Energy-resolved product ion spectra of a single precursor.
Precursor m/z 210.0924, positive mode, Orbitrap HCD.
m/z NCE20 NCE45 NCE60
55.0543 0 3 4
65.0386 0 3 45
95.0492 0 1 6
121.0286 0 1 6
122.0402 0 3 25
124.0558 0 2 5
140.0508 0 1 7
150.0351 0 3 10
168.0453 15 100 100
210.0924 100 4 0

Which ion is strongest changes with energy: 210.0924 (C11H13FNO2+) at the low end, 168.0453 (C8H7FNO2+) at the high end.
Q: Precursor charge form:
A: [M+H]+
Q: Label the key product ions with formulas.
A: 168.0453 C8H7FNO2+; 150.0351 C8H5FNO+; 122.0402 C7H5FN+
Q: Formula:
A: C11H12FNO2
Q: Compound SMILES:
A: O=C(O)c1ccc(F)c(N2CCCC2)c1
